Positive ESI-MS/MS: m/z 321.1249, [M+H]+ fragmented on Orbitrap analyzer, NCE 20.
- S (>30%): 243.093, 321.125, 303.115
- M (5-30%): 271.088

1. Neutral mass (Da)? 320.1172
2. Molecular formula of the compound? C16H17FN2O4
3. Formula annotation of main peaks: 303.115 C16H16FN2O3+; 271.088 C15H12FN2O2+; 243.093 C14H12FN2O+
4. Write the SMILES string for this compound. COC(=O)C1C(c2cccc(F)c2)c2c([nH][nH]c2=O)CC1(C)O
